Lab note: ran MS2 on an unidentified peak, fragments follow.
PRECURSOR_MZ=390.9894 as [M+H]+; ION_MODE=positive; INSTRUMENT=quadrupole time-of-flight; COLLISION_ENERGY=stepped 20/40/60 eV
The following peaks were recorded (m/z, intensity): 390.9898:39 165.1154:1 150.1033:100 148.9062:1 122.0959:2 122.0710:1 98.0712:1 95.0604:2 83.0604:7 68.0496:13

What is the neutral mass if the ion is [M+H]+? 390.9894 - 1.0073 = 389.9821 Da.
Elemental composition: C12H15BrN4O2S2, +0.4 ppm, RDBE 7.
Observed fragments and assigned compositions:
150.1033 C8H12N3+, loss of C4H4BrNO2S2
68.0496 C4H6N+, loss of C8H10BrN3O2S2
Give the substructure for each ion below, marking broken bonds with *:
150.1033 *C1CCCn2nc(CC)nc21
Everything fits 5-bromo-N-{2-ethyl-5H,6H,7H,8H-[1,2,4]triazolo[1,5-a]pyridin-8-yl}thiophene-2-sulfonamide, C12H15BrN4O2S2, SMILES CCc1nc2n(n1)CCCC2NS(=O)(=O)c1ccc(Br)s1.
